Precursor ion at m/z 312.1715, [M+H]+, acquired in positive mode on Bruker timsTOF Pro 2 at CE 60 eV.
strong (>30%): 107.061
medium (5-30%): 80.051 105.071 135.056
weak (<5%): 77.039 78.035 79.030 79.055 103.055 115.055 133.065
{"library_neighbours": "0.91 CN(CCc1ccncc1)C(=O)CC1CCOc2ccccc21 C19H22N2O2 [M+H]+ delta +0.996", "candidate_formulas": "C10H23ClFN7O (+1.8 ppm), C18H21N3O2 (+2.7 ppm), C15H22F5N (-9.7 ppm); 25 CHNOPSFCl formulas within 10 ppm", "formula": "C18H21N3O2", "rdbe": "10", "smiles": "c1(OCC)ccc(C2CC2NC(=O)CCc2ncccn2)cc1"}
